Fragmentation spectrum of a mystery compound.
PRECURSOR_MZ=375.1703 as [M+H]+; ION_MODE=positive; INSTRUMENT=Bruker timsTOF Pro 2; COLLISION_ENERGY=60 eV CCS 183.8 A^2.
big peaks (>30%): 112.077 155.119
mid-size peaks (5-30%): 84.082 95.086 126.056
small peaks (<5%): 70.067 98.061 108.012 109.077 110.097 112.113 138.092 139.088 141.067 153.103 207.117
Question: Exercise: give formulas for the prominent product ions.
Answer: 155.119 C8H15N2O+; 138.092 C8H12NO+; 126.056 C6H8NO2+; 112.077 C6H10NO+; 110.097 C7H12N+; 108.012 C2H6NO2S+; 95.086 C7H11+; 84.082 C5H10N+
Question: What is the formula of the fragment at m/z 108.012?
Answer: C2H6NO2S+
Question: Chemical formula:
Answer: C15H26N4O5S
Question: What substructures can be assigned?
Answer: imide; sulfonamide; urea; piperidine
Question: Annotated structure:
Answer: C1CCN(C(=O)NCCN2C(=O)CCC2=O)C(CCNS(C)(=O)=O)C1
